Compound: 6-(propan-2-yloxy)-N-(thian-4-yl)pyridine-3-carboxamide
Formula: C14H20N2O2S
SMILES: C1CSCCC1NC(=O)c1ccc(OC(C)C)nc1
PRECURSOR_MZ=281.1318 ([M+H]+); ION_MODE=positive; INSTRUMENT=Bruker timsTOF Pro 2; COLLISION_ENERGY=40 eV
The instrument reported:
strong (>30%): 122.024 139.051
medium (5-30%): 78.034 94.029 101.043 121.040 124.040 239.086
weak (<5%): 96.045 116.054 118.070
